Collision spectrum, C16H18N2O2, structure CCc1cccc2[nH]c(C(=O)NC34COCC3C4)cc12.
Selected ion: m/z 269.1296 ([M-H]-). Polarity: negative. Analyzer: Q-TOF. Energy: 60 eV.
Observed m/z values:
(115.0432, 51) C8H5N- / (116.0479, 29) / (129.0587, 999) C9H7N- / (142.0663, 144) C10H8N- / (143.0730, 239) C10H9N- / (144.0819, 234) C10H10N- / (154.0540, 35) C10H6N2-
